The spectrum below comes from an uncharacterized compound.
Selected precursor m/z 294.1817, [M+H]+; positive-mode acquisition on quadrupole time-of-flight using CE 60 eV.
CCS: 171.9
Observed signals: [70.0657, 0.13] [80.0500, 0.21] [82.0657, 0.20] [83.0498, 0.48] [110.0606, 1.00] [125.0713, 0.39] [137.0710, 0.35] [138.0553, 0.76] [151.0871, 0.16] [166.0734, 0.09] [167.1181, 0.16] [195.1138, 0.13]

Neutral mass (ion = [M+H]+): 294.1817 - 1.0073 = 293.1744 Da.
Filtering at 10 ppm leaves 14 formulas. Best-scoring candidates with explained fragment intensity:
C8H23N9OS -0.7 ppm, 85%
C15H23N3O3 +1.6 ppm, 100%
C8H20FN9O2 +6.9 ppm, 69%
C15H23N3O3 (+1.6 ppm, RDBE 6) gives the best fit to the product ions.
Going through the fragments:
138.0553 C7H8NO2+, loss of C8H16N2O
137.0710 C7H9N2O+, loss of C8H15NO2
125.0713 C6H9N2O+, loss of C9H15NO2
110.0606 C6H8NO+, loss of C9H16N2O2
83.0498 C5H7O+, loss of C10H17N3O2
Matched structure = 6-methyl-9-(2-propyl-1,3-oxazole-4-carbonyl)-2-oxa-6,9-diazaspiro[4.5]decane, C15H23N3O3, CCCc1nc(C(=O)N2CCN(C)C3(CCOC3)C2)co1
